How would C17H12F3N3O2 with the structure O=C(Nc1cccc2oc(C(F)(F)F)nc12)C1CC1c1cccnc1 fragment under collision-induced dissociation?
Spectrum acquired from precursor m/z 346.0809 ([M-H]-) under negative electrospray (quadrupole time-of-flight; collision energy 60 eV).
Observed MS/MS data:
- +++ (> 30 %): 113.0142 116.0506 161.0159 172.0248 200.0208
- ++ (5–30 %): 118.0664 133.0207 141.0091 152.0191 153.0265 181.0218
